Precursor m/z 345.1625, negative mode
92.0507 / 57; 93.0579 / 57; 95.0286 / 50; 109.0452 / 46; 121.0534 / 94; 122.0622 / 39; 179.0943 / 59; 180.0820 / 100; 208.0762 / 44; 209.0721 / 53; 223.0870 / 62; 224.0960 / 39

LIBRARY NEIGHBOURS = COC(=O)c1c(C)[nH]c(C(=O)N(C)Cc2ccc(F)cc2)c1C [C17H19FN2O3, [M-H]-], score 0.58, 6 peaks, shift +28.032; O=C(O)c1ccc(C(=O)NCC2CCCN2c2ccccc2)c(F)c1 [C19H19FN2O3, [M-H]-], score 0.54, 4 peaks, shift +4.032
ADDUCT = [M-H]-
FORMULA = C19H23FN2O3
FRAGMENTS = 224.0960 C14H12N2O-; 223.0870 C14H11N2O-; 179.0943 C10H13NO2-; 121.0534 C7H7NO-; 109.0452 C7H6F-; 95.0286 C6H4F-; 92.0507 C6H6N-
NAME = propan-2-yl 5-{[(2-fluorophenyl)methyl](methyl)carbamoyl}-2,4-dimethyl-1H-pyrrole-3-carboxylate
SMILES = Cc1[nH]c(C(=O)N(C)Cc2ccccc2F)c(C)c1C(=O)OC(C)C
INSTRUMENT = Bruker timsTOF Pro 2
COLLISION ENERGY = 60 eV
CCS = 187.9
